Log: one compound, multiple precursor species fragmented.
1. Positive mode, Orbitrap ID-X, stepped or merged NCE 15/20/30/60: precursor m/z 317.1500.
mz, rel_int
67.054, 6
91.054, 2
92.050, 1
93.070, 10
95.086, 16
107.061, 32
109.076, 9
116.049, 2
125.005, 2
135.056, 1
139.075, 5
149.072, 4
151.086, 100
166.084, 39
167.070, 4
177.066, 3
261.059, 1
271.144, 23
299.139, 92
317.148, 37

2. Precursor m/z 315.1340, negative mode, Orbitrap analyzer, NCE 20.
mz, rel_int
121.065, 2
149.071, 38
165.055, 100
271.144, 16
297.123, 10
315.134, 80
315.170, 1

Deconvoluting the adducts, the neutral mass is 316.1427 from 317.1500 as [M+H]+; 316.1413 from 315.1340 as [M-H]-.
Q: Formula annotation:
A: C17H20N2O4
Q: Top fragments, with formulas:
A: from the [M-H]- precursor, 297.123 C17H17N2O3-; 271.144 C16H19N2O2-; 165.055 C9H9O3-; 149.071 C8H9N2O-
Q: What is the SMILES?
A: CC(=O)Nc1ccc(NC(=O)C2CC(C)=CCC2C(=O)O)cc1
Q: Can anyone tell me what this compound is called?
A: 6-[(4-acetamidophenyl)carbamoyl]-4-methylcyclohex-3-ene-1-carboxylic acid
